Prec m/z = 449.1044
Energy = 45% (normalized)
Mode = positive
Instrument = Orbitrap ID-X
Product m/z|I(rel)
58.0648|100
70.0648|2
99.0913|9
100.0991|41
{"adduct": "[M+H]+", "formula": "C20H21ClN4O4S", "smiles": "COc1ccc(-c2nnc(-c3cc(S(=O)(=O)N4CCN(C)CC4)ccc3Cl)o2)cc1", "name": "1-{4-CHLORO-3-[5-(4-METHOXYPHENYL)-1,3,4-OXADIAZOL-2-YL]BENZENESULFONYL}-4-METHYLPIPERAZINE"}
